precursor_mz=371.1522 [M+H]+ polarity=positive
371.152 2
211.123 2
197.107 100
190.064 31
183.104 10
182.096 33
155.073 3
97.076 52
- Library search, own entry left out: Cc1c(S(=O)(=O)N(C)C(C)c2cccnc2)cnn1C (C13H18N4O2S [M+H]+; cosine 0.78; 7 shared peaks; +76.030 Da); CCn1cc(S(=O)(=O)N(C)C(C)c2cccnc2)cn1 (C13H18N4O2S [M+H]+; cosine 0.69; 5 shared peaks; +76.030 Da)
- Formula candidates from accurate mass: C13H24ClF5N2O2 (+0.7 ppm), C18H24ClFN2O3 (-2.8 ppm), C19H22N4O2S (-3.8 ppm); 44 CHNOPSFCl formulas within 5 ppm
- Anyone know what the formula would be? C19H22N4O2S
- Annotated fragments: 197.107 C13H13N2+, 190.064 C6H12N3O2S+, 183.104 C13H13N+, 182.096 C13H12N+, 97.076 C5H9N2+
- Structure, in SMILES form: N(C)(C(C)c1cccc(-c2ccncc2)c1)S(=O)(=O)c1c(C)cnn1C
- Instrument: Orbitrap ID-X
- CE: NCE 45
